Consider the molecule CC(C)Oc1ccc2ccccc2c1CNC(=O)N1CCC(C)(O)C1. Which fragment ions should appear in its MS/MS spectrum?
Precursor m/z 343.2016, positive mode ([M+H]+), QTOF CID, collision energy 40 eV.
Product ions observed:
[(84.0810,0.334) (100.0397,0.021) (128.0706,0.447) (129.0707,0.309) (139.0871,0.024) (157.0654,1.000)]
CCS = 186.5
